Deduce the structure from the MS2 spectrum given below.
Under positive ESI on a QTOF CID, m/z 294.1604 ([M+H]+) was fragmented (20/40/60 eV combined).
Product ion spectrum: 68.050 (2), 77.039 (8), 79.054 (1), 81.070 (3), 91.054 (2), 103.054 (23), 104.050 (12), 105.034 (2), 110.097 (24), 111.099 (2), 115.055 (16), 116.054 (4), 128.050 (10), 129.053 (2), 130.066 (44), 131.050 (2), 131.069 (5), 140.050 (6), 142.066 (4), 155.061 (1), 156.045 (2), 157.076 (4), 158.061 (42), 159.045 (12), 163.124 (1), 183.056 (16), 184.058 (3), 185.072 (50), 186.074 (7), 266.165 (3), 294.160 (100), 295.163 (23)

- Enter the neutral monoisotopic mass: 293.1528
- Annotate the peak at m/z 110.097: C7H12N+
- If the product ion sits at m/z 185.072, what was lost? C7H11N
- Formula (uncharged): C18H19N3O
- Double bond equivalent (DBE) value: 11
- Present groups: amide; benzene ring; pyrrolidine; pyrimidine
- Output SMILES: O=C(c1cncnc1-c1ccccc1)N1CCC(C2CC2)C1
